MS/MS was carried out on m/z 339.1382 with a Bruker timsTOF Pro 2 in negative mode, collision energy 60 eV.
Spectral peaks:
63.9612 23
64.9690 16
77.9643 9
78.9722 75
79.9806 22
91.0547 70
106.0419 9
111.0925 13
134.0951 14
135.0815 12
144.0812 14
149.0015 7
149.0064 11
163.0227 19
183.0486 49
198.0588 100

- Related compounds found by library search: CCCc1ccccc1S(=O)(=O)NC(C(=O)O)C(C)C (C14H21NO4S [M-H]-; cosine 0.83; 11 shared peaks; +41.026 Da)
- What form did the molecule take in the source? [M-H]-
- What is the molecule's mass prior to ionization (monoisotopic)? 340.1457
- Candidate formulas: C16H24N2O4S (-0.6 ppm), C11H21F5N2O4 (+9.8 ppm), C17H22F2N2OS (+10.0 ppm); 60 CHNOPSFCl formulas within 10 ppm
- Top-ranked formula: C16H24N2O4S
- Report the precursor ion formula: C16H23N2O4S-
- Give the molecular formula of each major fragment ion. 198.0588 C9H12NO2S-, 91.0547 C7H7-, 78.9722 HNO2S-
- Enter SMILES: CCCc1ccccc1S(=O)(=O)NC1CCN(CC(=O)O)CC1
